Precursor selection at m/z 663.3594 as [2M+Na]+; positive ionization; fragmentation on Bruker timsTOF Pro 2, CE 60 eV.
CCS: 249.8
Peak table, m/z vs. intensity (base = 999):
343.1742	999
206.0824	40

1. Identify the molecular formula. C16H24N4O3
2. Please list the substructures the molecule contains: amide; lactam; methoxy; pyrazole
3. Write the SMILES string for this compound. COC1CCCCN(CC(=O)Nc2c3c(nn2C)CCC3)C1=O
